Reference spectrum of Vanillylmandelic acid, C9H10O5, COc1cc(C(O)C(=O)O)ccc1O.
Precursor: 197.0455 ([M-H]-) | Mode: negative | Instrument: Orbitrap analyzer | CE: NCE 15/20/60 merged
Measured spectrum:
Major [over 30%]: [137.024, 197.045]
Moderate [5 to 30%]: [138.032]
Minor [up to 5%]: [136.016, 153.055]
